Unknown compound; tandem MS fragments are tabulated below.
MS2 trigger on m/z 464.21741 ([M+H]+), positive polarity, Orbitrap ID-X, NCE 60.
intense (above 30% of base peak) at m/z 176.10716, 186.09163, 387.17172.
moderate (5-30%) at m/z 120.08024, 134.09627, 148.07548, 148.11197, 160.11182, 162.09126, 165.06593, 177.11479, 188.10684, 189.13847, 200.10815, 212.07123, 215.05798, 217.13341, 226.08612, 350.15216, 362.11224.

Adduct [M+H]+ -> M = 464.21741 - 1.0073 = 463.2101 Da
Candidates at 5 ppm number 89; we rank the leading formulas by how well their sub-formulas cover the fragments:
C21H30ClN7O3 +0.6 ppm, 100%
C26H29N3O5 -1.3 ppm, 98%
C16H27F2N9O5 -0.4 ppm, 96%
C17H31FN7O5P -1.5 ppm, 96%
Coverage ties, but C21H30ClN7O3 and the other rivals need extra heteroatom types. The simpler C26H29N3O5 is right (-1.3 ppm; RDBE 14).
Key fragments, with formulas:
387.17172 C24H23N2O3+, loss of C2H7NO2
215.05798 C12H9NO3+, loss of C14H21N2O2
188.10684 C12H14NO+, loss of C14H16N2O4
186.09163 C12H12NO+, loss of C14H18N2O4
176.10716 C11H14NO+, loss of C15H16N2O4
165.06593 C8H9N2O2+, loss of C18H21NO3
148.11197 C10H14N+, loss of C16H16N2O5
Name: (-)-Notoamide U; Formula: C26H29N3O5; SMILES: CC1(C)C=Cc2c(ccc3c2[N+]([O-])=C2C3(O)CC34NC(=O)C5(CCCN5C3=O)CC4C2(C)C)O1
No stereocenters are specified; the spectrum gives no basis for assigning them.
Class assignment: Benzopyrans / 1-benzopyrans
Taxonomic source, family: Trichocomaceae
